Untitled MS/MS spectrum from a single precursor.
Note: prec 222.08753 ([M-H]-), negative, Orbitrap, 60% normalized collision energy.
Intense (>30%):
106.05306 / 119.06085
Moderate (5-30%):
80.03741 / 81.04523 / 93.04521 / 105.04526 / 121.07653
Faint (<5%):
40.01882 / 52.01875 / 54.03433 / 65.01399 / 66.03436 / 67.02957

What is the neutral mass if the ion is [M-H]-? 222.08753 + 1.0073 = 223.0948 Da.
Even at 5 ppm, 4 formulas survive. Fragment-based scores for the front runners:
C5H14ClN7O -0.1 ppm, 16%
C8H15F2N3S -3.0 ppm, 77%
C10H16ClF2N +3.9 ppm, 5%
C10H13N3O3 -4.0 ppm, 100%
Fragment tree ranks C10H13N3O3 first (-4.0 ppm, RDBE 6).
Peak-by-peak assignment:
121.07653 C7H9N2-, loss of C3H3NO3
119.06085 C7H7N2-, loss of C3H5NO3
106.05306 C6H6N2-, loss of C4H6NO3
105.04526 C6H5N2-, loss of C4H7NO3
80.03741 C4H4N2-, loss of C6H8NO3
Formula C10H13N3O3 - structure CN1C(=O)CC(C(=O)O)C1c1ccnn1C.
